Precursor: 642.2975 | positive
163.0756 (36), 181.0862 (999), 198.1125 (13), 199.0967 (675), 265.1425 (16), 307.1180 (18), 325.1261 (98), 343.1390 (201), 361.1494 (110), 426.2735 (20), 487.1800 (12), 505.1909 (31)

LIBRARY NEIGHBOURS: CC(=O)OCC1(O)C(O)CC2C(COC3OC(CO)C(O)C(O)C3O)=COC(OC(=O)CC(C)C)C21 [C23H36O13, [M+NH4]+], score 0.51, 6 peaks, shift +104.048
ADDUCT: [M+NH4]+
FORMULA: C27H44O16
PRECURSOR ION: C27H48NO16+
FRAGMENTS: 505.1909 C22H33O13+, 361.1494 C16H25O9+, 343.1390 C16H23O8+, 199.0967 C10H15O4+, 181.0862 C10H13O3+, 163.0756 C10H11O2+
RDBE: 6
CLASS: Lipids and lipid-like molecules > Prenol lipids > Terpene glycosides
NP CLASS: Terpenoids; Monoterpenoids; Iridoids monoterpenoids
SMILES: CC(C)CC(=O)OC1OC=C(COC2OC(COC3OC(CO)C(O)C(O)C3O)C(O)C(O)C2O)C2CC(O)C(CO)C12
NAME: Kanokoside D
REPORTED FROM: Valeriana officinalis, Valeriana fauriei
INSTRUMENT: Orbitrap ID-X
COLLISION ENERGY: NCE 15%
